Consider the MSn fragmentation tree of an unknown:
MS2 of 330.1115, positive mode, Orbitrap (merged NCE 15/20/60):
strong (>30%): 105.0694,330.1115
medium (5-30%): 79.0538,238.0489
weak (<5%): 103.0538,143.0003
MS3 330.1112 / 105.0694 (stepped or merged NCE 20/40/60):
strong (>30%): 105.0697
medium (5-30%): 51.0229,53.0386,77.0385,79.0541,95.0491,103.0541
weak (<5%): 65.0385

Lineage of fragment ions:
C16H17ClN5O+, minus C8H8ClN5O gives C8H9+
- Adduct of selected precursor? [M+H]+
- What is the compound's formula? C16H16ClN5O
- Please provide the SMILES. Cc1ccccc1Cn1cc(NC(=O)c2nn(C)cc2Cl)cn1
- Putative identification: 4-chloro-1-methyl-N-[1-(2-methylbenzyl)-1H-pyrazol-4-yl]-1H-pyrazole-3-carboxamide
